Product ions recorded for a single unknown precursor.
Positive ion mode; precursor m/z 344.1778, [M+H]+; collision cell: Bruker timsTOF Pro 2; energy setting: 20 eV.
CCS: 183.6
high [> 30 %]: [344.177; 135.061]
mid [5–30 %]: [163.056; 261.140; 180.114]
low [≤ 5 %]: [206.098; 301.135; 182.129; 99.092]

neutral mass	343.1696
precursor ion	C19H23FN3O2+
fragments	301.135 C17H18FN2O2+, 261.140 C15H18FN2O+, 206.098 C12H13FNO+, 163.056 C10H8FO+, 135.061 C9H8F+
formula	C19H22FN3O2
rdbe	10
groups	amide; tertiary amine; benzene ring; piperazine; aryl fluoride
smiles	Cc1cc(CN2CCN(C(=O)C3(c4ccc(F)cc4)CC3)CC2)no1
